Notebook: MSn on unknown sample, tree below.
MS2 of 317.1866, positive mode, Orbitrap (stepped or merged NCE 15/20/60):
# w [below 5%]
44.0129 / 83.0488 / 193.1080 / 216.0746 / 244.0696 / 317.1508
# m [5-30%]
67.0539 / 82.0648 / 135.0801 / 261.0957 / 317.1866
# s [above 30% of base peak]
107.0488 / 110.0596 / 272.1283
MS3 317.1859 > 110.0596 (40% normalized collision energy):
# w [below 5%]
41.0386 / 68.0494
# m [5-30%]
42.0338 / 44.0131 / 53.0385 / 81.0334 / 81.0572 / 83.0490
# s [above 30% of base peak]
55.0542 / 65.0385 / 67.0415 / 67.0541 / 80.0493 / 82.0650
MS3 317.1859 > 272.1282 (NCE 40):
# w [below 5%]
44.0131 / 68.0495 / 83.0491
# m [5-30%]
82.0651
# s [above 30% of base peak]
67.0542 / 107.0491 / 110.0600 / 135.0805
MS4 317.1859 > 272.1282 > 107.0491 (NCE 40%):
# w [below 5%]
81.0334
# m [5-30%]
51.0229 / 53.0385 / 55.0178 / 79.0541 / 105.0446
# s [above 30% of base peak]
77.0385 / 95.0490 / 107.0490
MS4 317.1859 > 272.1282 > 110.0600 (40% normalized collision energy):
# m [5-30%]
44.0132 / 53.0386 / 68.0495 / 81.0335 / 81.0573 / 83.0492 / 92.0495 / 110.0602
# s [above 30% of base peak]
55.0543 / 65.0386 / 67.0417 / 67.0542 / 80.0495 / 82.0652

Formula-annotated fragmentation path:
C18H25N2O3+ -(C12H17NO2)-> C6H8NO+
C18H25N2O3+ -(C2H7N)-> C16H18NO3+ -(C9H11NO2)-> C7H7O+
C18H25N2O3+ -(C2H7N)-> C16H18NO3+ -(C10H10O2)-> C6H8NO+
Adduct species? [M+H]+. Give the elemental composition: C18H24N2O3. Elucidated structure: CCOc1ccc(CC(=O)NCC(c2ccco2)N(C)C)cc1.
